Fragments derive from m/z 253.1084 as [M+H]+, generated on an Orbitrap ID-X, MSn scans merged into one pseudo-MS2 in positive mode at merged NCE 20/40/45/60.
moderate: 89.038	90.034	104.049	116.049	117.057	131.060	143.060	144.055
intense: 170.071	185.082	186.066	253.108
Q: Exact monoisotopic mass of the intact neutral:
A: 252.1011
Q: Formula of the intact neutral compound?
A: C14H12N4O
Q: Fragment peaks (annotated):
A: 185.082 C10H9N4+, 143.060 C9H7N2+, 131.060 C8H7N2+
Q: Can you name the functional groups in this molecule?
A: benzene ring; imidazole
Q: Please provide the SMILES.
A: c1cc(-c2noc(C3CC3)n2)cc(-n2ccnc2)c1
